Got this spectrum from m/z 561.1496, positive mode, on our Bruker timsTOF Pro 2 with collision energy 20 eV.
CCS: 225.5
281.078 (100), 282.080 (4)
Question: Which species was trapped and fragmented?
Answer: [2M+H]+
Question: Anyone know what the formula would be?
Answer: C13H8N6O2
